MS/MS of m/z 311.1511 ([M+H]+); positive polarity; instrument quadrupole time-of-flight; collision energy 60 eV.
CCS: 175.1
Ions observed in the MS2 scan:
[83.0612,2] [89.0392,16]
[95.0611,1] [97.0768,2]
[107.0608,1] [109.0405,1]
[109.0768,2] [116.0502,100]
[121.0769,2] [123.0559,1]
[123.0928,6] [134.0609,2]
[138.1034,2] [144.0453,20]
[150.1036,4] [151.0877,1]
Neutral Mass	310.1430
Formula	C17H18N4O2
Groups	amide, benzene ring, indole, imidazole
Smiles	Cn1ccnc1C1OCCC1NC(=O)c1cccc2cc[nH]c12
Name	N-[(2S,3S)-2-(1-methyl-1H-imidazol-2-yl)oxolan-3-yl]-1H-indole-7-carboxamide
